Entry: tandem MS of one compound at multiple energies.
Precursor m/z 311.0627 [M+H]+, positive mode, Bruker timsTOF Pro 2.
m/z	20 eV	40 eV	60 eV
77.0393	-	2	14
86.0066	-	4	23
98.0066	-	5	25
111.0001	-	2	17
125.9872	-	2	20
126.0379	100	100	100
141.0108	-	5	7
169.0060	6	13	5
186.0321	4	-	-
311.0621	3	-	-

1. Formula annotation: C14H15ClN2O2S
2. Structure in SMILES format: COc1cc(C(=O)NC(C)(C)c2nccs2)ccc1Cl
3. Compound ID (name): 4-chloro-3-methoxy-N-[2-(1,3-thiazol-2-yl)propan-2-yl]benzamide
